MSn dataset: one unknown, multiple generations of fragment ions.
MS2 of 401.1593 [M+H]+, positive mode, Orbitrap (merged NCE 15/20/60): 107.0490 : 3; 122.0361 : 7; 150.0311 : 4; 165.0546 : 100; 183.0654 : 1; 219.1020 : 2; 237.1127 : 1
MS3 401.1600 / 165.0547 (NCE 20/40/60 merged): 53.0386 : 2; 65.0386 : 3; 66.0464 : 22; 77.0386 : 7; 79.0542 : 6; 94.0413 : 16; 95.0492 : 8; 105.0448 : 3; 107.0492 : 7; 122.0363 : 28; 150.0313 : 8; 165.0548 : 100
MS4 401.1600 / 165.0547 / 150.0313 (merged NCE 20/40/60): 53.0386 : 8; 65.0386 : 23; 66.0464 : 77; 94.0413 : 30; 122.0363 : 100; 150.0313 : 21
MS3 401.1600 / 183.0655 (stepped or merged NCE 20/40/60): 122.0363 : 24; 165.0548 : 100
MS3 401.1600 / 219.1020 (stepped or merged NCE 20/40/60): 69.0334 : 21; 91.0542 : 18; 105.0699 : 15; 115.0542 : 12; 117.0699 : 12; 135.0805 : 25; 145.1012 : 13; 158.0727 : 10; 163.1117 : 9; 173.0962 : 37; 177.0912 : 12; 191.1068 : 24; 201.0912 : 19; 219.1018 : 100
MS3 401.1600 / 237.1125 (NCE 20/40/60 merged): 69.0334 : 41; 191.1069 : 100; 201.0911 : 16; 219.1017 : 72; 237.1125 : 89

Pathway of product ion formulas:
C22H25O7+, minus C13H16O4 gives C9H9O3+, minus CH3 gives C8H6O3+
C22H25O7+, minus C13H14O3 gives C9H11O4+
C22H25O7+, minus C9H10O4 gives C13H15O3+
C22H25O7+, minus C9H8O3 gives C13H17O4+
Question: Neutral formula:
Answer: C22H24O7
Question: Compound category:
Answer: Azaphilones
Question: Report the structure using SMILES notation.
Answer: CC=CC1=CC2=C(CO1)C(=O)C(C)(OC(=O)c1c(C)cc(O)cc1OC)C(O)C2
Question: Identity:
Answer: Kasanosin C
